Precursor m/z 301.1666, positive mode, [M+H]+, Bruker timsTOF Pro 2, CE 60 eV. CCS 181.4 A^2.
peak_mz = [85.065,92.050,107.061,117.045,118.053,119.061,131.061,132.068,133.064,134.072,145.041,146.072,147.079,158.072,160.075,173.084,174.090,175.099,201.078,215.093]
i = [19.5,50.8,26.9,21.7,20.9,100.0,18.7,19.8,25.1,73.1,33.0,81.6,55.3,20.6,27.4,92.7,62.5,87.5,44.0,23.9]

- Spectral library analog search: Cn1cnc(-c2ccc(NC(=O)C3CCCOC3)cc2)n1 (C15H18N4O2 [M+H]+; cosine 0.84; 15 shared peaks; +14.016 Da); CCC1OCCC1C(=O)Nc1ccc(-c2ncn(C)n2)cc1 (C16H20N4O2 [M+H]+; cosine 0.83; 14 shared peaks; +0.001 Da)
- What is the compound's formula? C16H20N4O2
- Key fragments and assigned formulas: 215.093 C11H11N4O+; 201.078 C10H9N4O+; 175.099 C9H11N4+; 174.090 C11H12NO+; 173.084 C9H9N4+; 160.075 C10H10NO+; 146.072 C8H8N3+; 92.050 C6H6N+
- Translate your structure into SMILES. Cn1cnc(-c2ccc(NC(=O)CC3CCCCO3)cc2)n1
